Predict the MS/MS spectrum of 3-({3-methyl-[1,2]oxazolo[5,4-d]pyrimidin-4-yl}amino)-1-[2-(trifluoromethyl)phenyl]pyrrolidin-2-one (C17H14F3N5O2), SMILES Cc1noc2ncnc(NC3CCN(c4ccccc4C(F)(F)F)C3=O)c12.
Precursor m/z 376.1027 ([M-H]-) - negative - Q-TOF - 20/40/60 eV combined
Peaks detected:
strong (>30%): 160.037 [C7H5F3N-] 175.063 [C8H7N4O-] 187.027 [C8H3N4O2-] 308.064 361.080 [C16H10F3N5O2-] 376.103 [C17H13F3N5O2-]
medium (5-30%): 100.018 [C7H2N-] 135.019 159.033 160.016 [C7H2N3O2-] 187.063 203.055 216.062 216.067 294.092
CCS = 190.8
